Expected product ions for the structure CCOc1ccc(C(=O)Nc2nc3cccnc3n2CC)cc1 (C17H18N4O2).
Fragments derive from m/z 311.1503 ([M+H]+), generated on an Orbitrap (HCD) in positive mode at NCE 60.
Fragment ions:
121.0280: 100 = C7H5O2+ / 111.0436: 11 / 149.0593: 11 = C9H9O2+ / 65.0383: 7 = C5H5+
